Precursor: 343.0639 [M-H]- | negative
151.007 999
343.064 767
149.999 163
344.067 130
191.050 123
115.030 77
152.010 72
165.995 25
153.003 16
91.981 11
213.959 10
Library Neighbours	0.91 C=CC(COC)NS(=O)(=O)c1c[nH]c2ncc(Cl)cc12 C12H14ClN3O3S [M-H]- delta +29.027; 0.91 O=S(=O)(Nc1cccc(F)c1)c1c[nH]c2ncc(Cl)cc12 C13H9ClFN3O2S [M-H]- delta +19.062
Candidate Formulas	C13H17ClN4O3S (+0.5 ppm), C16H10F2N4O3 (-2.7 ppm), C19H18ClO2P (-6.2 ppm); 115 CHNOPSFCl formulas within 10 ppm
Formula	C13H17ClN4O3S
Name	5-chloro-N-[(3-hydroxy-1-methylpyrrolidin-3-yl)methyl]-1H-pyrrolo[2,3-b]pyridine-3-sulfonamide
Smiles	CN1CCC(O)(CNS(=O)(=O)c2c[nH]c3ncc(Cl)cc23)C1
Instrument	Bruker timsTOF Pro 2
Collision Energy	stepped 20/40/60 eV
Ccs	175.3
